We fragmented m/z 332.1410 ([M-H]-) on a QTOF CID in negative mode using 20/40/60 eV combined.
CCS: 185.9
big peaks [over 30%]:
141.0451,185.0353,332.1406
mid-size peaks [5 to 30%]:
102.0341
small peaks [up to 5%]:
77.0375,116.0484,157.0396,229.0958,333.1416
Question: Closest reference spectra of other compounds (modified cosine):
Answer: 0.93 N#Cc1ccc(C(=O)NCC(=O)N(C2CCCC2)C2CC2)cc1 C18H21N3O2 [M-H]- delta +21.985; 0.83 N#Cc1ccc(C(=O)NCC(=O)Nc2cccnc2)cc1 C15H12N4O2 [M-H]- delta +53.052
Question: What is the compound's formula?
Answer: C20H19N3O2
Question: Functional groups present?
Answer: amide, nitrile, benzene ring, pyrrolidine
Question: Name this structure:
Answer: 4-cyano-N-[2-oxo-2-(2-phenylpyrrolidin-1-yl)ethyl]benzamide
Question: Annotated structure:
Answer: N#Cc1ccc(C(=O)NCC(=O)N2CCCC2c2ccccc2)cc1
